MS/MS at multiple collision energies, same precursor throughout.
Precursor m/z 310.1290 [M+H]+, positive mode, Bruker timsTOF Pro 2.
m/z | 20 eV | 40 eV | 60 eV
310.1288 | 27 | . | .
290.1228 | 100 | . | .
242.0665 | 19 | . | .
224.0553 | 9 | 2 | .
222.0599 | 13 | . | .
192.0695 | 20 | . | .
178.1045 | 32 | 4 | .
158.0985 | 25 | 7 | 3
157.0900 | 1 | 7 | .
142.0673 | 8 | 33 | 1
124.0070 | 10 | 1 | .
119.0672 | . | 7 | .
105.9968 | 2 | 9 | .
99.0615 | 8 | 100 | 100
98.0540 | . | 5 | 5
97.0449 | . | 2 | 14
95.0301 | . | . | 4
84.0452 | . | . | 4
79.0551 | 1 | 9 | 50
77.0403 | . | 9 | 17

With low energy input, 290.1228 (C13H21FNO3S+) is the prominent product ion; with high energy input, 99.0615 (C6H8F+) is.
fragments	290.1228 C13H21FNO3S+, 242.0665 C8H14F2NO3S+, 222.0599 C8H13FNO3S+, 192.0695 C7H14NO3S+, 178.1045 C8H14F2NO+, 158.0985 C8H13FNO+, 124.0070 C2H6NO3S+, 99.0615 C6H8F+
formula	C13H21F2NO3S
smiles	O=C(CS(=O)(=O)C1CCCC1)NC1CCC(F)(F)CC1
